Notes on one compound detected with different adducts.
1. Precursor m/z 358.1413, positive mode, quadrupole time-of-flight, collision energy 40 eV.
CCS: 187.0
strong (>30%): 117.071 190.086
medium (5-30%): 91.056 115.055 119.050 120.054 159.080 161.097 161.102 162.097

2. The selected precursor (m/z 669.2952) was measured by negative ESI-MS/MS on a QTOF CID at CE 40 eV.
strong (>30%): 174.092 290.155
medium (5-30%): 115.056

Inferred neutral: 335.1521 from 358.1413 as [M+Na]+; 335.1512 from 669.2952 as [2M-H]-
FORMULA	C21H21NO3
FRAGMENTS	from the [2M-H]- precursor, 290.155 C20H20NO-; 174.092 C11H12NO-; 115.056 C9H7-
NAME	2-{3-[cyclopropyl(2,3-dihydro-1H-inden-1-yl)carbamoyl]phenyl}acetic acid
SMILES	O=C(O)Cc1cccc(C(=O)N(C2CC2)C2CCc3ccccc32)c1
